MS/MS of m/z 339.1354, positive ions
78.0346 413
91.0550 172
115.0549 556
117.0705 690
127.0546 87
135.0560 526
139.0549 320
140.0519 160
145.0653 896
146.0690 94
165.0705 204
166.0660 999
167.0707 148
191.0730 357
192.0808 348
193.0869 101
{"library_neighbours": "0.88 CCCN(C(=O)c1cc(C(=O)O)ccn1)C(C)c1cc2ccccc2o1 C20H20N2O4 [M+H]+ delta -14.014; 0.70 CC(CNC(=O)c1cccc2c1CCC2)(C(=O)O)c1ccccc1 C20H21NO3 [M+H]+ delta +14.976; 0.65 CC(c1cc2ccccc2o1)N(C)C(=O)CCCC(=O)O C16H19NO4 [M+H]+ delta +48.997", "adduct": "[M+H]+", "formula": "C19H18N2O4", "fragments": "145.0653 C10H9O+, 140.0519 C10H6N+, 135.0560 C7H7N2O+, 127.0546 C10H7+, 117.0705 C9H9+, 115.0549 C9H7+, 91.0550 C7H7+, 78.0346 C5H4N+", "smiles": "COC(=O)c1cc(C(=O)N(C)C(C)c2cc3ccccc3o2)ccn1", "name": "methyl 4-{[1-(1-benzofuran-2-yl)ethyl](methyl)carbamoyl}pyridine-2-carboxylate", "instrument": "Bruker timsTOF Pro 2", "collision_energy": "60 eV"}
